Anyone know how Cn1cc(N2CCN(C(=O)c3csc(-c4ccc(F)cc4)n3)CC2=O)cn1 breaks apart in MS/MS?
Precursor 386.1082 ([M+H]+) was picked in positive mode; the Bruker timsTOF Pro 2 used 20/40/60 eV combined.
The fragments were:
- S, > 30 %: 178.0127 [C9H5FNS+],206.0080 [C10H5FNOS+],386.1089 [C18H17FN5O2S+]
- M, 5–30 %: 134.0405,205.0236 [C10H6FN2S+],208.0063,249.0499 [C12H10FN2OS+],342.1186 [C17H17FN5S+]
- W, ≤ 5 %: 122.0405,146.0401,151.0019,285.0604,329.0864 [C16H14FN4OS+],358.1136 [C17H17FN5OS+]
CCS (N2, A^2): 188.8
